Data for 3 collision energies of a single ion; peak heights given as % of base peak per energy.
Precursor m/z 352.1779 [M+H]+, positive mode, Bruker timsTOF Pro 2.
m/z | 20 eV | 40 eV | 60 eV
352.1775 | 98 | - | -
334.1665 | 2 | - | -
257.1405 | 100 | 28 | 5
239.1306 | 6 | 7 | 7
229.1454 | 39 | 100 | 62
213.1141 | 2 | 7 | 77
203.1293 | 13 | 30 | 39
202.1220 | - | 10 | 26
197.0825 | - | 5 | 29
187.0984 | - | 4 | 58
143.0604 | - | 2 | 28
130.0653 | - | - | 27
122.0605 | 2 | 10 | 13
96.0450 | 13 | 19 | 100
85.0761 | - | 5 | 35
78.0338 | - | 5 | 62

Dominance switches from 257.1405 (C14H17N4O+) to 96.0450 (C5H6NO+) across the collision energy range.
Fragments: 257.1405 C14H17N4O+, 229.1454 C13H17N4+, 213.1141 C12H13N4+, 203.1293 C11H15N4+, 197.0825 C11H9N4+, 187.0984 C10H11N4+, 130.0653 C9H8N+, 122.0605 C7H8NO+
Formula: C19H21N5O2
Name: N-{2-[3-(propan-2-yl)-1H-1,2,4-triazol-5-yl]phenyl}-2-(pyridin-3-yloxy)propanamide
Smiles: CC(Oc1cccnc1)C(=O)Nc1ccccc1-c1nc(C(C)C)n[nH]1
